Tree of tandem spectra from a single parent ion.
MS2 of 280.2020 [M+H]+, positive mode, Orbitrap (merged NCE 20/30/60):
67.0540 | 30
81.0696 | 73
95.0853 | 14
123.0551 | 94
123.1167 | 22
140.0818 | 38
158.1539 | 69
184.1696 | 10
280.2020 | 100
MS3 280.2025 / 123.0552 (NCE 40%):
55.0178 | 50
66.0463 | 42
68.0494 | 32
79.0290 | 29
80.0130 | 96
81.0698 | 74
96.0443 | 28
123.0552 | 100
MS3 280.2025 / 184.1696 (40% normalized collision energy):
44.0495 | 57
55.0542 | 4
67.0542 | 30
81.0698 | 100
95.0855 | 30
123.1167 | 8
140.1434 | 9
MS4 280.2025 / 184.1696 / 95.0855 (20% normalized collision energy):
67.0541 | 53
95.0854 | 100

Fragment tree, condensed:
C15H26N3O2+, minus C9H19NO gives C6H7N2O+
C15H26N3O2+, minus C4H4N2O gives C11H22NO+, minus C4H11NO gives C7H11+
1. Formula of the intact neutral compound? C15H25N3O2
2. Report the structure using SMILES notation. OCCC(NC(C)c1ccc(=O)[nH]n1)C1CCCCC1
